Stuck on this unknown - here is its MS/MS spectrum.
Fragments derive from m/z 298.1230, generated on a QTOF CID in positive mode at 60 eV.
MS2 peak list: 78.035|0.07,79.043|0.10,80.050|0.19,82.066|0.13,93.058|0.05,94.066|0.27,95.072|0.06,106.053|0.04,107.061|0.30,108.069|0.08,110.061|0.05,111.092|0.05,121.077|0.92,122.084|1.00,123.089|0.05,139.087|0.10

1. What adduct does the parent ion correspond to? [M+H]+
2. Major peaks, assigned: 122.084 C7H10N2+, 121.077 C7H9N2+, 108.069 C6H8N2+, 107.061 C6H7N2+, 94.066 C6H8N+, 82.066 C5H8N+, 80.050 C5H6N+, 79.043 C5H5N+
3. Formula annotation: C13H19N3O3S
4. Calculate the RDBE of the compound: 6
5. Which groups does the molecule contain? alcohol, aniline nitrogen, sulfonamide, pyridine, pyrrolidine
6. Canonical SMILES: CN(C)c1ccc(S(=O)(=O)N2CC(O)C3(CC3)C2)cn1
7. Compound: 5-{[6-(dimethylamino)pyridin-3-yl]sulfonyl}-5-azaspiro[2.4]heptan-7-ol
